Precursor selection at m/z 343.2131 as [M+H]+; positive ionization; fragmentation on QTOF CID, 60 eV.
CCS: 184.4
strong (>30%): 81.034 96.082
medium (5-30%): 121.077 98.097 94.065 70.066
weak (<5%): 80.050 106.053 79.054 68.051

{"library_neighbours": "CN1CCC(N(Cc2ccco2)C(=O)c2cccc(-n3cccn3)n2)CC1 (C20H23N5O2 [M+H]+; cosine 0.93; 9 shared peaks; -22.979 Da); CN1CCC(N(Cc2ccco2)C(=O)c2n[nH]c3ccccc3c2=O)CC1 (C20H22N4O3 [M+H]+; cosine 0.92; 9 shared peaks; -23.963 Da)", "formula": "C19H26N4O2", "fragments": "121.077 C7H9N2+; 98.097 C6H12N+; 96.082 C6H10N+; 94.065 C6H8N+; 81.034 C5H5O+", "smiles": "CN1CCC(N(Cc2ccco2)C(=O)c2cc(N(C)C)ccn2)CC1"}
